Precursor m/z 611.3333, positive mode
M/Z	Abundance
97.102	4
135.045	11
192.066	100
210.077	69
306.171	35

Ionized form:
[2M+H]+
Elemental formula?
C17H23NO4
Which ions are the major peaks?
306.171 C17H24NO4+, 210.077 C10H12NO4+, 192.066 C10H10NO3+
Canonical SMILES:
CC1CCCCC1OCC(=O)NCc1cccc(C(=O)O)c1
Instrument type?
Bruker timsTOF Pro 2
Which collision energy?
stepped 20/40/60 eV
CCS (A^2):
248.8
